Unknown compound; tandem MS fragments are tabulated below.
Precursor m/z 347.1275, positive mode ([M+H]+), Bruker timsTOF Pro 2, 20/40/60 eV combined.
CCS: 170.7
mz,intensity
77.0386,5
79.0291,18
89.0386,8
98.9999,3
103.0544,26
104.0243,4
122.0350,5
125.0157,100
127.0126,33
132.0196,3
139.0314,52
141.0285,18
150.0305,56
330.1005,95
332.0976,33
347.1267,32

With [M+H]+ as the ion type, we get M = 347.1275 - 1.0073 = 346.1202.
Taking C17H19ClN4O2 from the 90 candidates at 10 ppm (+1.6 ppm error, RDBE 10).
MS2 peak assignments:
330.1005 C17H17ClN3O2+, loss of ammonia (H3N)
150.0305 C6H4N3O2+, loss of C11H16ClN
125.0157 C7H6Cl+, loss of C10H14N4O2; chlorobenzyl
89.0386 C7H5+, loss of C10H15ClN4O2
79.0291 C4H3N2+, loss of C13H17ClN2O2
Likely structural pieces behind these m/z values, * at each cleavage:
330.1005 *C(=O)c1nccnc1C(=O)NCC(C)(C)Cc1cccc(Cl)c1
150.0305 *C(=O)c1nccnc1C(N)=O
125.0157 *Cc1cccc(Cl)c1
89.0386 *Cc1cccc(*)c1
The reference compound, CC(C)(CNC(=O)c1nccnc1C(N)=O)Cc1cccc(Cl)c1, has the formula C17H19ClN4O2.
